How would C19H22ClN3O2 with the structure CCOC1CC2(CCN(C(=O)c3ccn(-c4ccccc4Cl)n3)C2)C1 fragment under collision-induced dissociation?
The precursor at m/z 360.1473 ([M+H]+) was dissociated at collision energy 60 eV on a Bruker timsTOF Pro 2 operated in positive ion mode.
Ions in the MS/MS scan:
110.9999[7] <C6H4Cl+> | 114.0342[11] <C8H4N+> | 115.0417[12] <C8H5N+> | 141.0452[15] <C9H5N2+> | 142.0530[100] <C9H6N2+>
150.0108[8] | 170.0479[7] | 205.0167[86] <C10H6ClN2O+>
Collision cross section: 190.2
